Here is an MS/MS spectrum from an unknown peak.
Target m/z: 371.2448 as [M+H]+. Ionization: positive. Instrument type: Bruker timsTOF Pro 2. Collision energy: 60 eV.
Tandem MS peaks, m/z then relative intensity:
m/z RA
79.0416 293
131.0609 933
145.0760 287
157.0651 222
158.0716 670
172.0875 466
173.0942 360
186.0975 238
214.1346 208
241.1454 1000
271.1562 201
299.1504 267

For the [M+H]+ case the neutral comes to 371.2448 - 1.0073 = 370.2375 Da.
Candidates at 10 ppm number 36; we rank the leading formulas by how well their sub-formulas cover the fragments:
C21H30N4O2 +1.7 ppm, 95%
C17H26N10 +9.0 ppm, 91%
C12H32FN8O2P +1.4 ppm, 61%
C14H27FN10O +5.9 ppm, 54%
C18H31F5N2 -8.7 ppm, 53%
The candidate C21H30N4O2 wins on explained fragment intensity; error +1.7 ppm, RDBE 9.
Annotated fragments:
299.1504 C16H19N4O2+, loss of C5H12
241.1454 C14H17N4+, loss of C7H14O2
214.1346 C13H16N3+, loss of C8H15NO2
172.0875 C10H10N3+, loss of C11H21NO2
158.0716 C9H8N3+, loss of C12H23NO2
145.0760 C9H9N2+, loss of C12H22N2O2
79.0416 C5H5N+, loss of C16H26N3O2
Pieces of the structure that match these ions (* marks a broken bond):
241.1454 *N1Cc2cnn(-c3ccncc3)c2CC(C)(C)C1
172.0875 *Cc1cnn(-c2ccncc2)c1C*
79.0416 *c1ccncc1
Note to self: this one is COC(CC(C)C)C(=O)N1Cc2cnn(-c3ccncc3)c2CC(C)(C)C1, C21H30N4O2.
